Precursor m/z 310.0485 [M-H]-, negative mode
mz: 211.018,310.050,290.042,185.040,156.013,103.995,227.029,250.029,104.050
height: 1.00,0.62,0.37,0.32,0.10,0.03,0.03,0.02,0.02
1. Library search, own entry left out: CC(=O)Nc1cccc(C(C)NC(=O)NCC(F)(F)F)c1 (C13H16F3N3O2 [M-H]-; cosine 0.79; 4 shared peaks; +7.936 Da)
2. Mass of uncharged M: 311.0551
3. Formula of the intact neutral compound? C10H12F3N3O3S
4. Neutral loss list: FH (hydrogen fluoride) to 290.042
5. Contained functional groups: sulfonamide; urea; benzene ring; trifluoromethyl
6. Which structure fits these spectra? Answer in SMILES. NS(=O)(=O)c1ccc(CNC(=O)NCC(F)(F)F)cc1
7. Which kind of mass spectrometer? Bruker timsTOF Pro 2
8. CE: 20 eV
9. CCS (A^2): 171.8
